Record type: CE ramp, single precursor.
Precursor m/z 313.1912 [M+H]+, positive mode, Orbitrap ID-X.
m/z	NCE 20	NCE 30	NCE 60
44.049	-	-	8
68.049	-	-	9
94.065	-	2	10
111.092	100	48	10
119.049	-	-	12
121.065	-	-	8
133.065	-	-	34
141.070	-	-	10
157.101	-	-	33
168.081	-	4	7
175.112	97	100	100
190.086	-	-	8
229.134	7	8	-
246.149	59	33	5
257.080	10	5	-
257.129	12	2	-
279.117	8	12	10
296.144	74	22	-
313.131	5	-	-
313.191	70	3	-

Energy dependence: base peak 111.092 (C6H11N2+) at low CE -> 175.112 (C12H15O+) at high CE.
Give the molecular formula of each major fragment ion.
257.129 C15H17N2O2+, 246.149 C15H20NO2+, 175.112 C12H15O+, 157.101 C12H13+, 141.070 C11H9+, 133.065 C9H9O+, 119.049 C8H7O+, 111.092 C6H11N2+
Give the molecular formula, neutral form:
C19H24N2O2
Predicted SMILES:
O1c2ccc(CC(=O)NCCn3cccc3)cc2CCC1(C)C
What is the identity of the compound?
2-(2,2-dimethyl-3,4-dihydro-2H-chromen-6-yl)-N-[2-(1H-pyrrol-1-yl)ethyl]acetamide
